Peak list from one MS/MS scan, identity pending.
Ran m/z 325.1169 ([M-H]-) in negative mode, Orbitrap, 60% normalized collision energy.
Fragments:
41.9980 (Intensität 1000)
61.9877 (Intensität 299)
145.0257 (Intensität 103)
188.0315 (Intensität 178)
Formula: C16H17F3N2O2
Smiles: Cn1cccc1C(O)CCNC(=O)c1cccc(C(F)(F)F)c1
